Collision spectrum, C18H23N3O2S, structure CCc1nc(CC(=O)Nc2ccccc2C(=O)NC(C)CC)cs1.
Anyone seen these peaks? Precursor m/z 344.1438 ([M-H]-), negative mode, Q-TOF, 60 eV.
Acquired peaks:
intense (>30%)	92.0511
moderate (5-30%)	70.9966,117.0448
faint (<5%)	191.1193
CCS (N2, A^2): 186.7
